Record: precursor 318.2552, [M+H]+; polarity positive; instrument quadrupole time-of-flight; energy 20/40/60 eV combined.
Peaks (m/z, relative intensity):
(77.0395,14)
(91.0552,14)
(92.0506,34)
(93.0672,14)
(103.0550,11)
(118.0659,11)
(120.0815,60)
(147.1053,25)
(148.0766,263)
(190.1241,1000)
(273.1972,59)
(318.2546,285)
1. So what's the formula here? C19H31N3O
2. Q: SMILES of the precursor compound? CCN(c1ccc(C(=O)NC2(CN(C)C)CCC2)cc1)C(C)C
3. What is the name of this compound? N-{1-[(dimethylamino)methyl]cyclobutyl}-4-[ethyl(propan-2-yl)amino]benzamide
